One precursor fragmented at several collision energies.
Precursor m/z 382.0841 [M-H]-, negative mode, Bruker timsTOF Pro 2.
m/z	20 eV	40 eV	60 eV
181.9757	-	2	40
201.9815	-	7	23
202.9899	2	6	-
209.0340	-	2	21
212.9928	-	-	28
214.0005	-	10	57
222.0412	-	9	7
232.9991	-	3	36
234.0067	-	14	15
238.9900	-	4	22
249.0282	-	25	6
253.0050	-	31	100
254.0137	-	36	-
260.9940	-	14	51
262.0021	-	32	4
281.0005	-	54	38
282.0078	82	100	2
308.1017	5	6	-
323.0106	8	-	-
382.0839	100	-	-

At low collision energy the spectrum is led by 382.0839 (C17H15F3N3O2S-); at high energy, 253.0050 (C11H4F3N2S-) takes over.
Identify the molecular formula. C17H16F3N3O2S. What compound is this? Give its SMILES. CCCNC(=O)CSc1nc(-c2ccc(C)o2)cc(C(F)(F)F)c1C#N.
